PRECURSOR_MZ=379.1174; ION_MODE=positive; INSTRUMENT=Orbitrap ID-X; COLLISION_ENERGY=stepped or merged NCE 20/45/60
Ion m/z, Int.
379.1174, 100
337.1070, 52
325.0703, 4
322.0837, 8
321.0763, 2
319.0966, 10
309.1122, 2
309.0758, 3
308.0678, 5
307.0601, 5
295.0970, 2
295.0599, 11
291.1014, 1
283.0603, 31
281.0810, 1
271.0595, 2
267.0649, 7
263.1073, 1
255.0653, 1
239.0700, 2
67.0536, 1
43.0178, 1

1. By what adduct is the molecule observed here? [M+H]+
2. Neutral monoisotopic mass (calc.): 378.1103
3. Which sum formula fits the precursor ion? C22H19O6+
4. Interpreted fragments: 337.1070 C20H17O5+; 322.0837 C19H14O5+; 319.0966 C20H15O4+; 308.0678 C18H12O5+; 307.0601 C18H11O5+; 295.0599 C17H11O5+; 283.0603 C16H11O5+; 267.0649 C16H11O4+
5. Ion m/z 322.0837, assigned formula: C19H14O5+
6. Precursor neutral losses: C2H2O (ketene) to 337.1070, C2H4O2 (acetic acid) to 319.0966
7. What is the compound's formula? C22H18O6
8. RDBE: 14
9. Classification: Phenylpropanoids and polyketides > Isoflavonoids
10. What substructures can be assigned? ester, phenol, benzene ring
11. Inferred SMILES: CC(=O)Oc1ccc(-c2coc3cc4c(c(O)c3c2=O)C=CC(C)(C)O4)cc1
12. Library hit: Alpinumisoflavone acetate
